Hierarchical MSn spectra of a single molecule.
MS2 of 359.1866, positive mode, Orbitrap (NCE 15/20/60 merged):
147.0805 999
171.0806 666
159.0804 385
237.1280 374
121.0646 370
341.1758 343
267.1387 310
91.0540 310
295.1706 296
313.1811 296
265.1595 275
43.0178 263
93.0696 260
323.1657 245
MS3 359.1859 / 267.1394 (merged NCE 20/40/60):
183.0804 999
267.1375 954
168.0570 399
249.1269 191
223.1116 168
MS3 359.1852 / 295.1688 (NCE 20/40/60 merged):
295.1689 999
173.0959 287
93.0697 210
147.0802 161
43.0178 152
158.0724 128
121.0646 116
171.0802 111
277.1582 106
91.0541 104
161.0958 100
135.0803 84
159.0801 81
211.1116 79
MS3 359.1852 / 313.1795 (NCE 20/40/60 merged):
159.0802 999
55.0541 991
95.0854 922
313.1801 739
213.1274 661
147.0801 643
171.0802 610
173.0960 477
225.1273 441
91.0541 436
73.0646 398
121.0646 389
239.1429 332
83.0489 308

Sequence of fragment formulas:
C21H27O5+, minus C3H8O3 gives C18H19O2+
C21H27O5+, minus CH4O3 gives C20H23O2+
C21H27O5+, minus CH2O2 gives C20H25O3+
- Which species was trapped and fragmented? [M+H]+
- Determine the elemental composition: C21H26O5
- Identify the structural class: Steroids and steroid derivatives / Hydroxysteroids
- Resolved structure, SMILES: CC12C=CC(=O)C=C1CCC1C2C(=O)CC2(C)C1CCC2(O)C(=O)CO
- Identified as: prednisone
